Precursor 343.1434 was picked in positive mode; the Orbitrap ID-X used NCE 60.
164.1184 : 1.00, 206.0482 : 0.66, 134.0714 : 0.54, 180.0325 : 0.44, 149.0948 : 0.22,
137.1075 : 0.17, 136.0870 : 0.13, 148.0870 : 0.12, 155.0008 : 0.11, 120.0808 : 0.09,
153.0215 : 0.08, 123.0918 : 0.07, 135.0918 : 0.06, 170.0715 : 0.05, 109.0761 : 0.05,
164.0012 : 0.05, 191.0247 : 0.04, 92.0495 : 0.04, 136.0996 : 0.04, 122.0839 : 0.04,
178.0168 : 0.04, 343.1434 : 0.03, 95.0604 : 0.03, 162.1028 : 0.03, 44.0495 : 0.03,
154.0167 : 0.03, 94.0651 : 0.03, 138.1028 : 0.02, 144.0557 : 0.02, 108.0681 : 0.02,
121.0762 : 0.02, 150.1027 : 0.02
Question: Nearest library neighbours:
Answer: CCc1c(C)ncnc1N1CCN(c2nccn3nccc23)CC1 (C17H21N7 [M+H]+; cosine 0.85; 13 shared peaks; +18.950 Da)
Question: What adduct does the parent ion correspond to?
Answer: [M+H]+
Question: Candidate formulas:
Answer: C17H19ClN6 (+0.4 ppm), C15H28Cl2O4 (-1.0 ppm), C15H18N8S (-4.1 ppm), C17H21F3N2S (-4.8 ppm), C11H20F6N2O3 (-4.9 ppm); 35 CHNOPSFCl formulas within 5 ppm
Question: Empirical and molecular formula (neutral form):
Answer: C17H19ClN6
Question: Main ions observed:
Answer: 206.0482 C10H9ClN3+, 180.0325 C8H7ClN3+, 164.1184 C9H14N3+, 153.0215 C7H6ClN2+, 149.0948 C8H11N3+, 148.0870 C8H10N3+, 136.0870 C7H10N3+, 134.0714 C7H8N3+
Question: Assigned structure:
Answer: CCc1c(C)ncnc1N1CCN(c2ncc(C#N)cc2Cl)CC1
